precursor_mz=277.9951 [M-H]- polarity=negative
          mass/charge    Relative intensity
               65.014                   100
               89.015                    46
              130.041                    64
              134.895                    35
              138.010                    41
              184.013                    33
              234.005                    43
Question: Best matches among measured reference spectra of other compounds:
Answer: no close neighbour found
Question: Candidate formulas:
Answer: C6H8F3NO6S (-0.2 ppm), C9H5ClF3N3O2 (+0.5 ppm), C10H9ClF2NO2P (-1.3 ppm), C14H8Cl2FN (+2.1 ppm), C7HF4N5O3 (+3.0 ppm); 22 CHNOPSFCl formulas within 5 ppm
Question: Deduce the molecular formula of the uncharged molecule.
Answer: C9H5ClF3N3O2
Question: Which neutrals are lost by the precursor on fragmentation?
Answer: CO2 (carbon dioxide) to 234.005
Question: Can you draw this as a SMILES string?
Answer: Cc1cc(C(F)(F)F)n2nc(C(=O)O)c(Cl)c2n1
Question: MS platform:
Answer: Orbitrap ID-X
Question: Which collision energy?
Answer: NCE 60
